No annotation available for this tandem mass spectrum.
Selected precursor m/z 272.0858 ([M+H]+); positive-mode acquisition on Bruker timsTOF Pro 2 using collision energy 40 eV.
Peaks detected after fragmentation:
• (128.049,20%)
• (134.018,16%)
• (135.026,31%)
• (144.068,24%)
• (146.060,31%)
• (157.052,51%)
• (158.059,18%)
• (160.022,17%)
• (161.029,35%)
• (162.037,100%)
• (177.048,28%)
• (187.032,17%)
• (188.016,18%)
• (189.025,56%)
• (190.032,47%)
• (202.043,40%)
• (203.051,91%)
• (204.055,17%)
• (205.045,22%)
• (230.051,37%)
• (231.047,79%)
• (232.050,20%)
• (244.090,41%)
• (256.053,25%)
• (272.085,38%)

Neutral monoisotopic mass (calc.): 271.0779. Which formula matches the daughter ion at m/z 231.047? C11H9N3OS+. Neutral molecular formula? C14H13N3OS. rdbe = 10. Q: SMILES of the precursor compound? O=C1Cc2cc(-c3csc(NC4CC4)n3)ccc2N1.
